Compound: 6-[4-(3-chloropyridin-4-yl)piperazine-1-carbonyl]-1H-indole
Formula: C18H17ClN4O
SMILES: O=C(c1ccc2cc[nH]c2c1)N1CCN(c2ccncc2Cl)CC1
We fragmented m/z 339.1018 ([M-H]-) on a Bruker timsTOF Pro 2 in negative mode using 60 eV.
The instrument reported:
mass,RelativeIntensity,Annotation
115.0437,100,C8H5N-
114.0365,43,C8H4N-
116.0513,19,C8H6N-
127.0077,16,C5H4ClN2-
91.0304,14,C5H3N2-
129.0566,3,
158.0609,3,C10H8NO-
185.0710,3,
153.0228,2,C7H6ClN2-
Ion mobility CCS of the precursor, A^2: 186.5
